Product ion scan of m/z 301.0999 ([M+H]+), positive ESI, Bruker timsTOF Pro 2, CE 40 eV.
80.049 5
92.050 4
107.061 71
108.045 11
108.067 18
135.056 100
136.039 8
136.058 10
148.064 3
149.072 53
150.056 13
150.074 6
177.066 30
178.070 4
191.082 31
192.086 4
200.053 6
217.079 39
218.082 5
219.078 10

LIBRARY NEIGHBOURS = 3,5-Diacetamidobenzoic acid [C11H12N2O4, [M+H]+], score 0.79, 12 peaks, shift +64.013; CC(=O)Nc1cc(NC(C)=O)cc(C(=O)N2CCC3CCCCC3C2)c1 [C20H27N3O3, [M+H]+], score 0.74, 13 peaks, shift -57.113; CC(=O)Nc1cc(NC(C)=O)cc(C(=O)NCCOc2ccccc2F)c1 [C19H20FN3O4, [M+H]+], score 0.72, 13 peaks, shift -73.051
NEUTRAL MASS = 300.0922
FORMULA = C13H14F2N2O4
FRAGMENTS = 217.079 C9H11F2N2O2+; 200.053 C9H8F2NO2+; 177.066 C9H9N2O2+
GROUPS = ester; amide; benzene ring
SMILES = CC(=O)Nc1cc(NC(C)=O)cc(C(=O)OCC(F)F)c1
